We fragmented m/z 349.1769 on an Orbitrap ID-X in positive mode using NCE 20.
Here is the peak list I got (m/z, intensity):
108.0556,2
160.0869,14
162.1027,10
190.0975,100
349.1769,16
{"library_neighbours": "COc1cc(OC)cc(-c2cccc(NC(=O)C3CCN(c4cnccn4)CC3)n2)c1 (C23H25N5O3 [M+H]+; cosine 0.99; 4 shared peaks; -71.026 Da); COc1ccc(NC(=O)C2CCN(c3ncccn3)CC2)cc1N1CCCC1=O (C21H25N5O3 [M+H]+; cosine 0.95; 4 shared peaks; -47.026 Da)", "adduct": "[M+H]+", "neutral_mass": "348.1699", "candidate_formulas": "C19H20N6O (-0.7 ppm), C18H33ClS2 (-4.6 ppm), C15H28ClF3O3 (+4.9 ppm); 27 CHNOPSFCl formulas within 5 ppm", "formula": "C19H20N6O", "precursor_ion": "C19H21N6O+", "fragments": "190.0975 C10H12N3O+, 162.1027 C9H12N3+, 160.0869 C9H10N3+", "smiles": "O=C(Nc1ccc(-c2cnc[nH]2)cc1)C1CCN(c2cnccn2)CC1"}
